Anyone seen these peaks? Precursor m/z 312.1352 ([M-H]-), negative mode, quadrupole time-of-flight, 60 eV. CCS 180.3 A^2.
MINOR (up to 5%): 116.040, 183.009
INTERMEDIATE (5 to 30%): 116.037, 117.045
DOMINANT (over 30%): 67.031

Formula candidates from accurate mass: C17H19N3O3 (-0.5 ppm), C9H21ClFN7O2 (-1.4 ppm), C10H25ClN5O2P (-3.1 ppm), C12H19F4N3O2 (+3.6 ppm), C8H24N7O2PS (-8.0 ppm); 35 CHNOPSFCl formulas within 10 ppm. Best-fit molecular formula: C17H19N3O3. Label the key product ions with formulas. 67.031 C3H3N2-. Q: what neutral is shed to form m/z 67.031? C14H15NO3. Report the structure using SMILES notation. CCOC(=O)c1ccc(-n2ccnc2)c(NC(=O)C2CCC2)c1.
